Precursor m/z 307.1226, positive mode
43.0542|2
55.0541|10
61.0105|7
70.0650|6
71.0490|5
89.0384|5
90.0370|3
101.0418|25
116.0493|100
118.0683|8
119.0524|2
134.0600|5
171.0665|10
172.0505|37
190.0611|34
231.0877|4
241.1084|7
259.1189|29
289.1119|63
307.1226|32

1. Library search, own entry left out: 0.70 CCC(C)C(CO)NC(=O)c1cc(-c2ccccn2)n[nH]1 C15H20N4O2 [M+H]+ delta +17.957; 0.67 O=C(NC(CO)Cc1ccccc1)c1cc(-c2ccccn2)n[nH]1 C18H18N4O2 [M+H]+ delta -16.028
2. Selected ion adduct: [M+H]+
3. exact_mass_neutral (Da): 306.1150
4. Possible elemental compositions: C14H15F5N2 (-0.7 ppm), C14H18N4O2S (+0.9 ppm), C13H20ClFN2O3 (+2.2 ppm), C19H15FN2O (-5.0 ppm); 20 CHNOPSFCl formulas within 5 ppm
5. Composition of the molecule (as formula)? C14H18N4O2S
6. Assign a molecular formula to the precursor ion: C14H19N4O2S+
7. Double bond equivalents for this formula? 8
8. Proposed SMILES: n1[nH]c(C(=O)NC(CO)CCSC)cc1-c1ccccn1
9. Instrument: Orbitrap ID-X
10. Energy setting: NCE 20/30/60 merged
